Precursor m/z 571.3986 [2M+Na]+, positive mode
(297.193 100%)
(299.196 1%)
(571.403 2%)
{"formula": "C17H26N2O", "precursor_ion": "C34H52N4NaO2+", "instrument": "Bruker timsTOF Pro 2", "collision_energy": "stepped 20/40/60 eV", "ccs": "259.8"}
